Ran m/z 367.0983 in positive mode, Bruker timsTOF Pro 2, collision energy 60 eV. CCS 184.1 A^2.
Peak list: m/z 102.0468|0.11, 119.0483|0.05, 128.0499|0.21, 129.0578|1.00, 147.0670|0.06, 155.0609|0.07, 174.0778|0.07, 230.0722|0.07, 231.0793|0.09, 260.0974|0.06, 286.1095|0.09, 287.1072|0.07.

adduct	[M+H]+
formula	C17H14N6O2S
groups	aniline nitrogen; sulfonamide; benzene ring; pyridine; pyrazole; pyrimidine
smiles	c1ccc2cnccc2c1S(=O)(=O)Nc1nccc(-c2cnn(C)c2)n1
